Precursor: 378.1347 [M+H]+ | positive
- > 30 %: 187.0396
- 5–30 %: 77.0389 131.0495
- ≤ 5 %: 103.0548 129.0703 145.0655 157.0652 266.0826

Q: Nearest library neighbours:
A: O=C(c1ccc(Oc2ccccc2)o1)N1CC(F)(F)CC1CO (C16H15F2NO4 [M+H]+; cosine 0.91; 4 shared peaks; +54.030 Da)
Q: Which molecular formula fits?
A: C22H19NO5
Q: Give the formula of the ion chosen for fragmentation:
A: C22H20NO5+
Q: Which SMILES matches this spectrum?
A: c1ccccc1C1CN(C(=O)c2ccc(Oc3ccccc3)o2)CC1C(=O)O
Q: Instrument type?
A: Bruker timsTOF Pro 2
Q: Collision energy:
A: 40 eV
Q: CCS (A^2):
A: 194.4
